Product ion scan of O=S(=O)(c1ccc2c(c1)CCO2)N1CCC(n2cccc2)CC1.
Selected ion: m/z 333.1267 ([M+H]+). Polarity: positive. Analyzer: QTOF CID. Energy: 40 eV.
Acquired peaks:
large, over 30%: 119.050 [C8H7O+],135.045,183.012 [C8H7O3S+]. medium, 5 to 30%: 91.055 [C7H7+],147.057. small, up to 5%: 82.066 [C5H8N+],108.081 [C7H10N+],185.009.
